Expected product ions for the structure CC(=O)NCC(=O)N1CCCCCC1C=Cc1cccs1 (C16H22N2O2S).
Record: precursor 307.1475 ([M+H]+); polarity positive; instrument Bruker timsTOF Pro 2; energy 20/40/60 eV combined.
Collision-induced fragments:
strong (>30%): 97.0110 98.0967 [C6H12N+] 123.0267 [C7H7S+] 191.0895 [C12H15S+] 208.1160 [C12H18NS+]
medium (5-30%): 79.0546 [C6H7+] 81.0702 [C6H9+] 91.0545 100.0396 [C4H6NO2+] 110.0968 [C7H12N+] 111.0265 [C6H7S+] 115.0547 135.0267 [C8H7S+] 149.0425 [C9H9S+] 210.1151 265.1372 [C14H21N2OS+]
